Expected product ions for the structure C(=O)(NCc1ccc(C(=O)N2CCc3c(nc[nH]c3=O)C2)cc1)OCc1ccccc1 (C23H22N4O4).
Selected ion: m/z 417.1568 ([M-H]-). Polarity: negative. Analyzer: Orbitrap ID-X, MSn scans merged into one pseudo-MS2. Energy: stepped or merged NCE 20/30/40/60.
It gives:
high (over 30%): 41.9983,121.0408,148.0516,309.0992
mid (5 to 30%): 105.0458,223.0875,254.0934,417.1571
